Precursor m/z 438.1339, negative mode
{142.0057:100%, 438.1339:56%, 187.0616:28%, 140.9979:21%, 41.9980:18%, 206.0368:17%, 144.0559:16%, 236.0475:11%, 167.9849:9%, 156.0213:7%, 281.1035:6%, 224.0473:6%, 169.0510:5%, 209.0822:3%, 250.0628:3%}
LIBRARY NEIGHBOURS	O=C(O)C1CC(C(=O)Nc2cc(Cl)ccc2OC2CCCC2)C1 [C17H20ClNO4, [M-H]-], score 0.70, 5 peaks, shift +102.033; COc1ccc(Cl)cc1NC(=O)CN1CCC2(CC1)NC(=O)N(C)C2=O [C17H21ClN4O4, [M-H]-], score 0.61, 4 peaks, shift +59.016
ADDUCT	[M-H]-
CANDIDATE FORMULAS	C22H22ClN5O3 (+0.1 ppm), C19H25N3O7S (-0.3 ppm), C17H27FNO9P (+1.0 ppm), C16H26FN3O8S (-2.9 ppm), C14H20F3N7O6 (-3.5 ppm); 109 CHNOPSFCl formulas within 5 ppm
FORMULA	C22H22ClN5O3
FRAGMENTS	281.1035 C15H13N4O2-; 236.0475 C12H11ClNO2-; 224.0473 C12H6N3O2-; 209.0822 C12H9N4-; 41.9980 CNO-
NAME	N-(5-CHLORO-2-METHOXYPHENYL)-1-[5-(PYRIDIN-2-YL)-1H-PYRAZOLE-3-CARBONYL]PIPERIDINE-3-CARBOXAMIDE
SMILES	COc1ccc(Cl)cc1NC(=O)C1CCCN(C(=O)c2cc(-c3ccccn3)n[nH]2)C1
INSTRUMENT	Orbitrap ID-X
COLLISION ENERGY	stepped or merged NCE 20/45/60
